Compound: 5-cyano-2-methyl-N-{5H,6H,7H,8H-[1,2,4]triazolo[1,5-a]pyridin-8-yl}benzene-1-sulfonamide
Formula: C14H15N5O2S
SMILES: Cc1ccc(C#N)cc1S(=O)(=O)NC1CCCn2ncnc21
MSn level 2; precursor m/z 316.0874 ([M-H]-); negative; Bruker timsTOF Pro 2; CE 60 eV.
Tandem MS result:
Ion m/z: 63.963; 68.026; 114.037; 116.051; 131.038; 131.061; 132.046; 134.007; 135.067; 162.001; 195.022; 205.007
Int.: 0.045; 0.383; 0.037; 1.000; 0.032; 0.139; 0.072; 0.334; 0.032; 0.065; 0.028; 0.036
ion: O2S-; C2H2N3-; -; C8H6N-; -; -; -; C7H4NS-; C6H7N4-; C8H4NOS-; -; C9H5N2O2S-
CCS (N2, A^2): 169.5
